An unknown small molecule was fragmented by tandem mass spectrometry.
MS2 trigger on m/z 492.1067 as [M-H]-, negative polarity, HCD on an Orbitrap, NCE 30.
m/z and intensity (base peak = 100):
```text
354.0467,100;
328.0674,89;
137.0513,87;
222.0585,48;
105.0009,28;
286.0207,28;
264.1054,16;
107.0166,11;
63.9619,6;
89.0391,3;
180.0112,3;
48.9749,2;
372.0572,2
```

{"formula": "C22H24FN3O5S2", "smiles": "CCCS(=O)(=O)c1c(S(=O)(=O)CCC)c2ccccn2c1C(=O)NN=Cc1cccc(F)c1"}
